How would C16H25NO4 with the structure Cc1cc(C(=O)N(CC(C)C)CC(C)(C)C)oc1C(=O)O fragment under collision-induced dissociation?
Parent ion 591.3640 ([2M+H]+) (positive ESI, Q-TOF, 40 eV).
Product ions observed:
170.0452; 3 | 226.1083; 19 | 240.1238; 3 | 296.1869; 100
CCS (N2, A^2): 242.4
